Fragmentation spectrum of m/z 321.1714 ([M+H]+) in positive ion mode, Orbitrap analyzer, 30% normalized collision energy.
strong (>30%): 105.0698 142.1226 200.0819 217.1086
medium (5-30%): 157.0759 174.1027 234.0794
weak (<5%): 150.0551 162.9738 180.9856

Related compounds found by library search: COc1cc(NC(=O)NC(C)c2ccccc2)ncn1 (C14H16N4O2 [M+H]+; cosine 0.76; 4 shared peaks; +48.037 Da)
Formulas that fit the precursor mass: C13H25ClF4N2 (-0.4 ppm), C11H22ClFN8 (+0.4 ppm), C19H20N4O (+1.3 ppm), C8H23ClF2N8O (-3.2 ppm); 14 CHNOPSFCl formulas within 5 ppm
Molecular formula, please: C19H20N4O
